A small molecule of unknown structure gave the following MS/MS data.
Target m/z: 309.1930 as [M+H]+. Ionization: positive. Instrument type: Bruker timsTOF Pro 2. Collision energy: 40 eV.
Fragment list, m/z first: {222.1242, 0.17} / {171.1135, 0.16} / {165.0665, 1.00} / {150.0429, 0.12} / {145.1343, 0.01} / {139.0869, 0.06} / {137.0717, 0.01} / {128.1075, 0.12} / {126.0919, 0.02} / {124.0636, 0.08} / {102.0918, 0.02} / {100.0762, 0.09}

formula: C15H24N4O3
smiles: COc1ncc(C)cc1NC(=O)NCCCN1CCOCC1
